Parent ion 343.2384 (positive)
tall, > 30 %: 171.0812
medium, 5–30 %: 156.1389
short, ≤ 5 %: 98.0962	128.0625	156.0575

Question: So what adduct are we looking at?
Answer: [M+H]+
Question: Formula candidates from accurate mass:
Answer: C21H30N2O2 (+1.2 ppm), C20H35ClO2 (-4.2 ppm), C14H27FN8O (+5.7 ppm), C16H28F2N6 (-9.4 ppm); 21 CHNOPSFCl formulas within 10 ppm
Question: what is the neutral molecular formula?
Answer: C21H30N2O2
Question: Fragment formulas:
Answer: 171.0812 C12H11O+, 156.1389 C9H18NO+, 128.0625 C10H8+
Question: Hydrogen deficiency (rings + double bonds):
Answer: 8
Question: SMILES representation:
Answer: COc1ccc2cc(CNCC3CCN(CC(C)O)CC3)ccc2c1
Question: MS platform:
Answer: Bruker timsTOF Pro 2
Question: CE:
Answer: 40 eV
Question: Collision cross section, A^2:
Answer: 181.0
